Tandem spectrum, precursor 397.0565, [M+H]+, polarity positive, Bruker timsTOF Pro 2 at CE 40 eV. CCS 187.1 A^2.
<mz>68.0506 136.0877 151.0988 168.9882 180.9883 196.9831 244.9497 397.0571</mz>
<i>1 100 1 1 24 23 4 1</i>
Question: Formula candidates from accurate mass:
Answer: C16H17ClN4O2S2 (+2.7 ppm), C15H19Cl2F5S (-3.1 ppm), C21H11ClF2N2O2 (+3.8 ppm), C10H13F5N4O5S (-8.7 ppm); 240 CHNOPSFCl formulas within 10 ppm
Question: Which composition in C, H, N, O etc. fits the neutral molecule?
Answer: C16H17ClN4O2S2
Question: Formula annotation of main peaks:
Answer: 244.9497 C9H6ClO2S2+; 136.0877 C7H10N3+
Question: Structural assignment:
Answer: Cc1nc2n(n1)CCCC2NS(=O)(=O)c1c(C)sc2ccc(Cl)cc12
Question: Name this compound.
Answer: 5-chloro-2-methyl-N-{2-methyl-5H,6H,7H,8H-[1,2,4]triazolo[1,5-a]pyridin-8-yl}-1-benzothiophene-3-sulfonamide
